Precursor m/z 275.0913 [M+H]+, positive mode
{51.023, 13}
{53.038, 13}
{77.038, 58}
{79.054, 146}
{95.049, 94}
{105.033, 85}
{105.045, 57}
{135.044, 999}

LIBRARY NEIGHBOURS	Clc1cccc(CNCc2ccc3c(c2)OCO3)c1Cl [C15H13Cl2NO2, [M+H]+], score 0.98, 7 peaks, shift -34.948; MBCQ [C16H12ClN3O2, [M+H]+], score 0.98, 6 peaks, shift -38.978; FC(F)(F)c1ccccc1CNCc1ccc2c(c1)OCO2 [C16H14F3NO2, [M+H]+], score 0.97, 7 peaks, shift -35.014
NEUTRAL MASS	274.0841
FORMULA	C15H14O5
FRAGMENTS	135.044 C8H7O2+, 95.049 C6H7O+, 79.054 C6H7+
DIAGNOSTIC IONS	135.044 = methylenedioxybenzyl or methoxybenzoyl, 77.038 = phenyl
CLASS	Phenylpropanoids and polyketides / Kavalactones
NP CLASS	Shikimates and Phenylpropanoids > Styrylpyrones
GROUPS	methoxy, benzene ring
SMILES	COc1cc(CCc2ccc3c(c2)OCO3)oc(=O)c1
NAME	6-[2-(1,3-benzodioxol-5-yl)ethyl]-4-methoxypyran-2-one
INSTRUMENT	Orbitrap ID-X
COLLISION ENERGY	60% (normalized)
